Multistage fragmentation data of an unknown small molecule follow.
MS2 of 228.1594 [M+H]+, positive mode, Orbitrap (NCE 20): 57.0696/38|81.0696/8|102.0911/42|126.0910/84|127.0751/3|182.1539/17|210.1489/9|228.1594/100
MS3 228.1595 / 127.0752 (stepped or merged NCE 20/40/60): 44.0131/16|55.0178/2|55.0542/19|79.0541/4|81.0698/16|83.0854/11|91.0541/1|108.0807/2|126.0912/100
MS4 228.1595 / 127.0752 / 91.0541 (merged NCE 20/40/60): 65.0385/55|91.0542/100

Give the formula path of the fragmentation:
C12H22NO3+, minus C5H11NO gives C7H11O2+, minus H4O2 gives C7H7+
Q: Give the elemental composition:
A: C12H21NO3
Q: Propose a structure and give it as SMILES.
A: CC(C)(C)C(=O)NC1CCC(C(=O)O)CC1
